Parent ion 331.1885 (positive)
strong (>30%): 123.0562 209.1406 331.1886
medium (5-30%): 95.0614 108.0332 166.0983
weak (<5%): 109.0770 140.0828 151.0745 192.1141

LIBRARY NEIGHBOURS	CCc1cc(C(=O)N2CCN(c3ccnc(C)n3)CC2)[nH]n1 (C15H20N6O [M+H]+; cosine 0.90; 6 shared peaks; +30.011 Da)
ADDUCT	[M+H]+
NEUTRAL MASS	330.1804
FORMULA	C16H22N6O2
SMILES	n1c(OC)cc(C)nc1N1CCN(C(=O)c2cn[nH]c2CC)CC1
NAME	2-[4-(5-ethyl-1H-pyrazole-4-carbonyl)piperazin-1-yl]-4-methoxy-6-methylpyrimidine
INSTRUMENT	Bruker timsTOF Pro 2
COLLISION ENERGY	20/40/60 eV combined
CCS	178.1
